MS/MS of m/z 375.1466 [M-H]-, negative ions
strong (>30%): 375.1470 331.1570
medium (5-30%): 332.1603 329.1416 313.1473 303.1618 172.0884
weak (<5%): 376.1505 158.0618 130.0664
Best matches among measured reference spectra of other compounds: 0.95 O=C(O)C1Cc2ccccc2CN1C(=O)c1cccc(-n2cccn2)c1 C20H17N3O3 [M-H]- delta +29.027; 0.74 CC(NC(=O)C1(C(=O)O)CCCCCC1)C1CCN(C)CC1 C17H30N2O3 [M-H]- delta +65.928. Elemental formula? C21H20N4O3. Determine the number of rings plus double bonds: 14. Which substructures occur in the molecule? carboxylic acid; amide; benzene ring. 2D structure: c1(C(=O)N2Cc3ccccc3CC2C(=O)O)ccc(-n2nc(C)nc2C)cc1. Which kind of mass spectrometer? Bruker timsTOF Pro 2. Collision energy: 20 eV. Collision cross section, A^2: 201.4.
